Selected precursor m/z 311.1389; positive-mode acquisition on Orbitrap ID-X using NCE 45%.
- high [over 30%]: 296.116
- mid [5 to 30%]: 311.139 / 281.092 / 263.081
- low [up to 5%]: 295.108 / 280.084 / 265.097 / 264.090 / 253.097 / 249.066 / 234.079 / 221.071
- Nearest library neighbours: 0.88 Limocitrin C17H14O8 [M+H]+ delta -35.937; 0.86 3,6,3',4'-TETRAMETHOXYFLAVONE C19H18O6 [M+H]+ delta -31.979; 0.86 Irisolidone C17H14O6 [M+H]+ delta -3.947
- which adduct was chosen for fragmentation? [M+H]+
- Candidate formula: C18H18N2O3
- Please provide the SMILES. COc1ccc(-c2ccnc3c(OC)ccc(N)c23)cc1OC
